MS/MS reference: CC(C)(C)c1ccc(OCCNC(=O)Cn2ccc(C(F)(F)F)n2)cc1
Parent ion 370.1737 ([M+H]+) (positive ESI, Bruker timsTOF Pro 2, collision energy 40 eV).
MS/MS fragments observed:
# intense (30-100%)
149.033, 176.044, 200.063, 220.070
# moderate (5-30%)
72.045, 156.038
